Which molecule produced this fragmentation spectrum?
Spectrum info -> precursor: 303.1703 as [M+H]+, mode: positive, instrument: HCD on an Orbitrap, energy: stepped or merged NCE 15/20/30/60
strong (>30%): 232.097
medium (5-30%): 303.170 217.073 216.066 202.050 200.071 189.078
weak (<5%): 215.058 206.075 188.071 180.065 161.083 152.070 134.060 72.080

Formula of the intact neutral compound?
C17H22N2O3
Report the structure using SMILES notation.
COc1ccc(OC)c2c(=O)c(CN3CCCC3)c(C)[nH]c12
Proposed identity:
5,8-dimethoxy-2-methyl-3-(1-pyrrolidinylmethyl)-4-quinolinol
